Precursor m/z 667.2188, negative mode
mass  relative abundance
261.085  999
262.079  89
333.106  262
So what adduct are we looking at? [2M-H]-
Elemental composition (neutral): C17H16F2N2O3
Putative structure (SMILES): n1cc(C(=O)N(CCC(=O)O)Cc2ccc(F)c(F)c2)ccc1C
Which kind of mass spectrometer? Bruker timsTOF Pro 2
Energy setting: 40 eV
CCS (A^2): 250.6
